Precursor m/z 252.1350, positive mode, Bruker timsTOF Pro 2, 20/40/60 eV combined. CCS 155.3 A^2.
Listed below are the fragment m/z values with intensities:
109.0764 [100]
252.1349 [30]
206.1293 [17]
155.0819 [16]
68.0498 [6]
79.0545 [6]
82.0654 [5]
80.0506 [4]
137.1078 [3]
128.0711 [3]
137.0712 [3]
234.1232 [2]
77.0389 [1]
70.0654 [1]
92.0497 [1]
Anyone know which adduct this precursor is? [M+H]+. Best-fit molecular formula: C12H17N3O3. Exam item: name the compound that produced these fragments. 2-[N-cyclopropyl-2-(3,5-dimethyl-1H-pyrazol-1-yl)acetamido]acetic acid. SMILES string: Cc1cc(C)n(CC(=O)N(CC(=O)O)C2CC2)n1.
